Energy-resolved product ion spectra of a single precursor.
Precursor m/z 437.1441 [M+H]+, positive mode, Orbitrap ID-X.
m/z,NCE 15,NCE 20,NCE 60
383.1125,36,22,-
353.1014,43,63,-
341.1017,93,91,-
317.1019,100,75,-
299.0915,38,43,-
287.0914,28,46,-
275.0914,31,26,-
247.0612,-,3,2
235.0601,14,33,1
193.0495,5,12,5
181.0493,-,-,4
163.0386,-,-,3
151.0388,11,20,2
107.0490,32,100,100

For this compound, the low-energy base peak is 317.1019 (C17H17O6+) and the high-energy base peak is 107.0490 (C7H7O+).
Fragments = 383.1125 C21H19O7+, 353.1014 C20H17O6+, 341.1017 C19H17O6+, 317.1019 C17H17O6+, 299.0915 C17H15O5+, 287.0914 C16H15O5+, 275.0914 C15H15O5+, 235.0601 C12H11O5+
Formula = C21H24O10
Smiles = O=C(CCc1ccc(O)cc1)c1c(O)cc(O)c(C2OC(CO)C(O)C(O)C2O)c1O
Name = Nothofagin
